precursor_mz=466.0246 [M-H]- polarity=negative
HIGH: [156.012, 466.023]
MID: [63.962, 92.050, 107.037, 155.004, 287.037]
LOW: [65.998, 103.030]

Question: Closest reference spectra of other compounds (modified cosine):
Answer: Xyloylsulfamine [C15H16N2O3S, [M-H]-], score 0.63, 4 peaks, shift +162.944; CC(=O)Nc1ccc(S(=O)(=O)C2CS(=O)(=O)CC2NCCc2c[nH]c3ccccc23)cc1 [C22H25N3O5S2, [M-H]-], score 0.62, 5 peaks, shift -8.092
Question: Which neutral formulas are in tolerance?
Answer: C20H13ClF3N3O3S (+0.1 ppm), C15H17Cl2F2N7S2 (-2.8 ppm), C16H20ClFN3O4PS2 (+2.9 ppm), C20H19Cl2N3O2S2 (+4.9 ppm); 204 CHNOPSFCl formulas within 5 ppm
Question: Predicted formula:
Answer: C20H13ClF3N3O3S
Question: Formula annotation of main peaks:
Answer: 156.012 C6H6NO2S-, 92.050 C6H6N-, 63.962 O2S-
Question: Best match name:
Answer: Lp-PLA2-IN-3
Question: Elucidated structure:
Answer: N#Cc1cc(NS(=O)(=O)c2ccc(N)cc2)ccc1Oc1ccc(Cl)c(C(F)(F)F)c1
Question: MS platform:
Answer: Orbitrap ID-X
Question: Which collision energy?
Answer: merged NCE 20/60
